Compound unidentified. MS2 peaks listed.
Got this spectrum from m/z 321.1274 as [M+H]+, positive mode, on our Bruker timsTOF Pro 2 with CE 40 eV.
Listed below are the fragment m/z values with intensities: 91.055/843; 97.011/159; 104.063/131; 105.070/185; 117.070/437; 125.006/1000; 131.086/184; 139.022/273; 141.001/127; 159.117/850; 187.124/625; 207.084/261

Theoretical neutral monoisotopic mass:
320.1195
Assign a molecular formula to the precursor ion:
C16H21N2O3S+
Determine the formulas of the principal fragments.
159.117 C12H15+, 139.022 C7H7OS+, 125.006 C6H5OS+, 117.070 C9H9+, 91.055 C7H7+
What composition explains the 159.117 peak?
C12H15+
Seeing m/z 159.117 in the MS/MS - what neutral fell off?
C4H6N2O3S
What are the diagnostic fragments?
91.055 = benzyl/tropylium
Give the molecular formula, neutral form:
C16H20N2O3S
Ring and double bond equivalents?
8
Predicted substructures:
sulfone; benzene ring
Structure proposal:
Cc1nonc1CS(=O)(=O)c1ccc(C2CCCCC2)cc1
